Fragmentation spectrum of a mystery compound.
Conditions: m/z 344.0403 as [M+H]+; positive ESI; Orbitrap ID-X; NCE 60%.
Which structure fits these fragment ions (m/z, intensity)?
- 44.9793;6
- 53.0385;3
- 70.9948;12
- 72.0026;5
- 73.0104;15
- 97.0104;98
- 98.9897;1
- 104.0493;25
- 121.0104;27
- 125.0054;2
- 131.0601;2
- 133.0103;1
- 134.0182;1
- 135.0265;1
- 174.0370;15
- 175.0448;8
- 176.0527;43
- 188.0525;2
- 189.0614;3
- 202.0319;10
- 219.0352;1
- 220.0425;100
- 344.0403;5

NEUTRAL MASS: 343.0337
PRECURSOR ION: C17H14NO3S2+
FORMULA: C17H13NO3S2
SMILES: Cc1nc(-c2ccccc2)sc1C(=O)OCC(=O)c1cccs1
